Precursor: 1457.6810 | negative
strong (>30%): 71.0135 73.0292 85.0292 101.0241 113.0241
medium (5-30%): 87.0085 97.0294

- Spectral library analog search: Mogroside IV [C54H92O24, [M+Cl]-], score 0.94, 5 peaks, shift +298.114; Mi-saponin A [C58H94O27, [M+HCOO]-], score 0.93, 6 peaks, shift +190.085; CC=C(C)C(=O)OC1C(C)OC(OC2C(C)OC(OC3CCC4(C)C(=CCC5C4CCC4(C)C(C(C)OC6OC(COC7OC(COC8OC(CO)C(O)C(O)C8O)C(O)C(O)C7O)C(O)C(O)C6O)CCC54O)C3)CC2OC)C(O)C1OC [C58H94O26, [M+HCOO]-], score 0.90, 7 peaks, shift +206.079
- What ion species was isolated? [M+HCOO]-
- What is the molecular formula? C66H108O32
- Which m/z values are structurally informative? 113.0241 = hexuronic-acid or hexose ring fragment
- Proposed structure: C1(O)C(O)C(CO)OC(OC2C(O)C(CO)OC(OC3CCC4(C)C(CCC5(C)C4CC=C4C6CC(C)(C)CCC6(C(=O)OC6OC(COC7OC(CO)C(OC8OC(C)C(OC9OC(CO)C(O)C(O)C9O)C(O)C8O)C(O)C7O)C(O)C(O)C6O)CCC45C)C3(C)C)C2O)C1O
- MS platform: Orbitrap ID-X
- CE: stepped or merged NCE 15/20/60
